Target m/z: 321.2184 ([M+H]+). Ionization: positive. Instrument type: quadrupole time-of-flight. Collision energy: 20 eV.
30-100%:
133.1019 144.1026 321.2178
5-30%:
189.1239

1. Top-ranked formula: C18H28N2O3
2. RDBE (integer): 6
3. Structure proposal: CCc1ccc(C(C)NC(=O)C(C)N2CC(O)CC2CO)cc1
